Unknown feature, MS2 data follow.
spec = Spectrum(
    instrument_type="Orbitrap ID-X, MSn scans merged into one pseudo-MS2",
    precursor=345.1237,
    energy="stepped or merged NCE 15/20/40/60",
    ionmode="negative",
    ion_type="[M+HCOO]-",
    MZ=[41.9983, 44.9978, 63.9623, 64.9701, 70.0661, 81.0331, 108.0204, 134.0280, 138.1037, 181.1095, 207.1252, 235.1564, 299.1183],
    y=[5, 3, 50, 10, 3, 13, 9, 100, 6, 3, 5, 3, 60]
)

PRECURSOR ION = C13H21N4O5S-
FRAGMENTS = 299.1183 C12H19N4O3S-; 134.0280 C4H8NO2S-; 81.0331 C3H3N3-; 64.9701 HO2S-; 63.9623 O2S-
NEUTRAL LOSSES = CH2O2 (formic acid from the adduct) to 299.1183
DIAGNOSTIC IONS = 41.9983 = cyanate
FORMULA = C12H20N4O3S
SMILES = CC(C)(C)n1cc(NC(=O)N2CCS(=O)(=O)CC2)cn1
